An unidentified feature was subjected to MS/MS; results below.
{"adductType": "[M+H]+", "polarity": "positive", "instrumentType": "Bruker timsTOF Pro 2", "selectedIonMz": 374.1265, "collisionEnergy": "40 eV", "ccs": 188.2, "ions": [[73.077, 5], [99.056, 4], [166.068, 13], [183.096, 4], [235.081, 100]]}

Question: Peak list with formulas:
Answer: 235.081 C8H10F3N4O+, 166.068 C9H12NS+, 99.056 C4H7N2O+, 73.077 C3H9N2+
Question: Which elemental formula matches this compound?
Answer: C15H18F3N5OS
Question: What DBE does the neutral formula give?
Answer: 8
Question: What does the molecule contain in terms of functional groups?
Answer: tertiary amine, urea, thiophene, pyrazole, trifluoromethyl
Question: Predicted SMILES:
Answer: O=C(NCCN1CCc2sccc2C1)Nc1cnn(CC(F)(F)F)c1
